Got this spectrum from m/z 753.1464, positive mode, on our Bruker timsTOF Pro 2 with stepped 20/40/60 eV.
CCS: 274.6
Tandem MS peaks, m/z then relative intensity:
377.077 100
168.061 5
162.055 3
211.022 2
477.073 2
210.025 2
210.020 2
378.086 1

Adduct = [2M+H]+
Formula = C18H14F2N2O3S
Precursor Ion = C36H29F4N4O6S2+
Smiles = O=c1ccc2cc(S(=O)(=O)N3CCc4c(F)cc(F)cc4C3)ccc2[nH]1
